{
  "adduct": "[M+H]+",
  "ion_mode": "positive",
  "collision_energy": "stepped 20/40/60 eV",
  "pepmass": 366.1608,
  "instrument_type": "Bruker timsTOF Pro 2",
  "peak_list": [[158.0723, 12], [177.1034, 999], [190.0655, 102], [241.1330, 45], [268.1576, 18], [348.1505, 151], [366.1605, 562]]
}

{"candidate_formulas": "C11H18F3N9O2 (-0.1 ppm), C16H20F5N3O (+2.4 ppm), C16H23N5O3S (+3.7 ppm), C20H25ClFNO2 (-6.2 ppm); 67 CHNOPSFCl formulas within 10 ppm", "formula": "C16H23N5O3S", "precursor_ion": "C16H24N5O3S+", "fragments": "348.1505 C16H22N5O2S+; 177.1034 C10H13N2O+", "name": "3-cyclohexyl-N-[1-(2-methanesulfonylethyl)-1H-pyrazol-3-yl]-1H-pyrazole-5-carboxamide", "smiles": "CS(=O)(=O)CCn1ccc(NC(=O)c2cc(C3CCCCC3)n[nH]2)n1"}
